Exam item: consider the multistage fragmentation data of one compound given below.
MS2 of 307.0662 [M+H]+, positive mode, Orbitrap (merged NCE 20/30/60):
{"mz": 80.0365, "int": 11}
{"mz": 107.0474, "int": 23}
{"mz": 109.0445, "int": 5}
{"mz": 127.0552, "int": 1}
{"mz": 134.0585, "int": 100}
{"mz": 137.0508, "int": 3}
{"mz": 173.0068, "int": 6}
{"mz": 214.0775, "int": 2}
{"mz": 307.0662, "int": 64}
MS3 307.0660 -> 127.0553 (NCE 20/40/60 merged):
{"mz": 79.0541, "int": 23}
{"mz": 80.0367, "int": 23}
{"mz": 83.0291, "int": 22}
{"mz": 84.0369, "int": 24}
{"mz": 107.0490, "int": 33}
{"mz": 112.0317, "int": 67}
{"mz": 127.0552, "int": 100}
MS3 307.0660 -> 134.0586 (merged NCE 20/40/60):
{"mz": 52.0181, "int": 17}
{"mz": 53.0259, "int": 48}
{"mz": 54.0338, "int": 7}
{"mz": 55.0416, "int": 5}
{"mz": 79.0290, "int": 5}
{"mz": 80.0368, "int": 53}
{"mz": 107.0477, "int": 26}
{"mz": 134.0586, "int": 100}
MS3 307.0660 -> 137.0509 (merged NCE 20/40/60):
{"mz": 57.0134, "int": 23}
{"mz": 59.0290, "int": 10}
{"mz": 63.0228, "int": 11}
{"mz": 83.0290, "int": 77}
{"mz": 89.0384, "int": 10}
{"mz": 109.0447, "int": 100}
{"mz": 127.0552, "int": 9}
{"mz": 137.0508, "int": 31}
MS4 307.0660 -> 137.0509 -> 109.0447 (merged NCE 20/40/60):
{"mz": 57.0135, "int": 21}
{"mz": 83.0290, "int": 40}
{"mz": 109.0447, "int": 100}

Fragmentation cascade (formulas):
C13H12FN4O2S+ -(C7H6FO2S)-> C6H6N4+
Formula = C13H11FN4O2S
Smiles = Cc1cc(S(=O)(=O)Nc2cccn3cnnc23)ccc1F
Name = 4-FLUORO-3-METHYL-N-{[1,2,4]TRIAZOLO[4,3-A]PYRIDIN-8-YL}BENZENE-1-SULFONAMIDE
